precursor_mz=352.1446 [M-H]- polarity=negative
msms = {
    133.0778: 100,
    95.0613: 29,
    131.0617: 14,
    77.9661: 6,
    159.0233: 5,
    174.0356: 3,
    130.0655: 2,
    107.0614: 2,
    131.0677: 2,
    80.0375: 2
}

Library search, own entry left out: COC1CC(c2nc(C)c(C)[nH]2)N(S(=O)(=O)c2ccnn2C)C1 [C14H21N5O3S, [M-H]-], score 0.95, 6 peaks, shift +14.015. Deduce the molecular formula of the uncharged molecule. C15H23N5O3S. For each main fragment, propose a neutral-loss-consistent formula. 159.0233 C5H7N2O2S-, 133.0778 C8H9N2-, 131.0617 C8H7N2-, 95.0613 C5H7N2-, 77.9661 NO2S-. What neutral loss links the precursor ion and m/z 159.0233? C10H15N3O. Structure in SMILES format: c1(C)nc(C2CC(OC)CN2S(=O)(=O)c2c(C)cnn2C)[nH]c1C. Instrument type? Bruker timsTOF Pro 2. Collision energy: 60 eV. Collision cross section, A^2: 183.1.
